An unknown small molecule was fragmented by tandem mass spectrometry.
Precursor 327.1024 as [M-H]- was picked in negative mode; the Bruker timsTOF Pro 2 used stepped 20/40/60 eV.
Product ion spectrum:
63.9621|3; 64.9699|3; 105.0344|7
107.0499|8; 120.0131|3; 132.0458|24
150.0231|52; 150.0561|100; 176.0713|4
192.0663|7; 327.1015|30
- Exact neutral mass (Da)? 328.1093
- PRECURSOR_FORMULA: C14H19N2O5S-
- Label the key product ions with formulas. 176.0713 C10H10NO2-; 150.0561 C8H8NO2-; 150.0231 C4H8NO3S-; 132.0458 C8H6NO-; 107.0499 C7H7O-; 105.0344 C7H5O-
- Composition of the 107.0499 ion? C7H7O-
- Precursor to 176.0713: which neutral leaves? C4H9NO3S
- Proposed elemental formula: C14H20N2O5S
- Number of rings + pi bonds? 6
- Please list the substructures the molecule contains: amide, phenol, sulfonamide, benzene ring, morpholine
- Proposed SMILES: Cc1ccc(C(=O)NCCS(=O)(=O)N2CCOCC2)c(O)c1
